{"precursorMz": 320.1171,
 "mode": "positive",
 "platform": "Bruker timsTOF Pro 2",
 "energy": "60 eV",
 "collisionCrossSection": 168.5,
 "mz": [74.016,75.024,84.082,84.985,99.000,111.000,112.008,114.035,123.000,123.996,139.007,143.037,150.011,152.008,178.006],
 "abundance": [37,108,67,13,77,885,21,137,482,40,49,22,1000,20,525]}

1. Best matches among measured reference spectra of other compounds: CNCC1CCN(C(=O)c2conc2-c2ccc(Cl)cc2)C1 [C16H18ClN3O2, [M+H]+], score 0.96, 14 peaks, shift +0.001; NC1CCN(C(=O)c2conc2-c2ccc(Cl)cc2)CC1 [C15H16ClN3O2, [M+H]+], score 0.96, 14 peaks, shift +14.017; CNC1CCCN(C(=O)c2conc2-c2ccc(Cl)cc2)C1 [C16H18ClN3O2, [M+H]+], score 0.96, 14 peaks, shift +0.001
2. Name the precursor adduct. [M+H]+
3. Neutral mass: 319.1088
4. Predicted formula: C16H18ClN3O2
5. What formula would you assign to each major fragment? 178.006 C9H5ClNO+, 150.011 C8H5ClN+, 114.035 C8H4N+, 111.000 C6H4Cl+, 84.082 C5H10N+, 75.024 C6H3+, 74.016 C6H2+
6. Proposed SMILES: CNC1CCN(C(=O)c2conc2-c2ccc(Cl)cc2)CC1
7. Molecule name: 1-[3-(4-chlorophenyl)-1,2-oxazole-4-carbonyl]-N-methylpiperidin-4-amine
